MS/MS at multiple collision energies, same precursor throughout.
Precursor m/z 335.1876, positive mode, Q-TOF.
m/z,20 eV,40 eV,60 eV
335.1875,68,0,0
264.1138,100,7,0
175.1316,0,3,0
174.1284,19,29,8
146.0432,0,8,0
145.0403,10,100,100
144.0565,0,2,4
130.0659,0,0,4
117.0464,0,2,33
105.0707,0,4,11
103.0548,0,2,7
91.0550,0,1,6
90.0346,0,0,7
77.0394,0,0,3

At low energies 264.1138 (C16H14N3O+) dominates the spectrum; 145.0403 (C8H5N2O+) does so at high energies.
Precursor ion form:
[M+H]+
Main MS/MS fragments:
264.1138 C16H14N3O+, 174.1284 C12H16N+, 145.0403 C8H5N2O+, 117.0464 C7H5N2+, 105.0707 C8H9+
Based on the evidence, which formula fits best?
C20H22N4O
Compound:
N-[1-phenyl-2-(pyrrolidin-1-yl)ethyl]-1H-pyrrolo[2,3-b]pyridine-3-carboxamide
Structure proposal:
c1(C(CN2CCCC2)NC(=O)c2c[nH]c3ncccc23)ccccc1
